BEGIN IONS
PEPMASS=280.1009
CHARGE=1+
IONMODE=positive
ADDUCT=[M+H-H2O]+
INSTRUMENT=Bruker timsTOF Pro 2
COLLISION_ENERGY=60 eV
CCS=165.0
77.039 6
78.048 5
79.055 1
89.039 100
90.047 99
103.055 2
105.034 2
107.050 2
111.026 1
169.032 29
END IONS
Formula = C14H19NO4S
Smiles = CC(O)(C(=O)NCc1cccc(S(C)(=O)=O)c1)C1CC1
